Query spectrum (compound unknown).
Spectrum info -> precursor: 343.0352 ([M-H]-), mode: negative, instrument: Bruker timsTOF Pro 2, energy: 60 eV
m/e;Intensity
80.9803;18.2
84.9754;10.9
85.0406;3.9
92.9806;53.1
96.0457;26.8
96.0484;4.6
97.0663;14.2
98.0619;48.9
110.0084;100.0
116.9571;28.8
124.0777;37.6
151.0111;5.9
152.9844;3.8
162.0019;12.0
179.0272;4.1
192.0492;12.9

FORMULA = C14H17ClN2O2S2
SMILES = O=C(NCc1ccc(Cl)s1)C1CSCN1C(=O)C1CCC1
NAME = N-[(5-chlorothiophen-2-yl)methyl]-3-cyclobutanecarbonyl-1,3-thiazolidine-4-carboxamide
